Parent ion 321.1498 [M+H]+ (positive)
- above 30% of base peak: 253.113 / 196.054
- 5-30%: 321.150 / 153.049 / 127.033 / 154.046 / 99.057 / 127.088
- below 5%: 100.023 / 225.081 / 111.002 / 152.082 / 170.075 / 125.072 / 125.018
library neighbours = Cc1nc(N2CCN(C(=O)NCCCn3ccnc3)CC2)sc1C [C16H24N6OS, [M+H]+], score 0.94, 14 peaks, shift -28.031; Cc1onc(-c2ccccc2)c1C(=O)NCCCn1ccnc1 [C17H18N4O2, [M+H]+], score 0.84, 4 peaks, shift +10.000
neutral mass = 320.1419
candidate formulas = C14H20N6OS (+1.9 ppm), C10H20N6O6 (-6.0 ppm), C16H20F4O2 (+8.1 ppm), C14H17FN6O2 (+8.8 ppm), C18H22ClFN2 (-9.5 ppm); 40 CHNOPSFCl formulas within 10 ppm
formula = C14H20N6OS
groups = urea; piperazine; imidazole; thiazole
smiles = O=C(NCCCn1ccnc1)N1CCN(c2nccs2)CC1
instrument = Bruker timsTOF Pro 2
collision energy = 20/40/60 eV combined
ccs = 165.1
